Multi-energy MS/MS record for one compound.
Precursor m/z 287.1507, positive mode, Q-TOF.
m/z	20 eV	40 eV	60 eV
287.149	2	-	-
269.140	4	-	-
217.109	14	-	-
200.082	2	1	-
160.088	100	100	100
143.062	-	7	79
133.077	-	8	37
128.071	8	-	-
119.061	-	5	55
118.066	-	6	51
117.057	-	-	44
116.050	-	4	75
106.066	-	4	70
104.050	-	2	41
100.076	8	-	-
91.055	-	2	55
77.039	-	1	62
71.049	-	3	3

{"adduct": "[M+H]+", "fragments": "217.109 C11H13N4O+, 160.088 C9H10N3+, 143.062 C9H7N2+, 77.039 C6H5+", "formula": "C15H18N4O2", "smiles": "CCCC(=O)NCC(=O)Nc1ccn(-c2ccccc2)n1"}
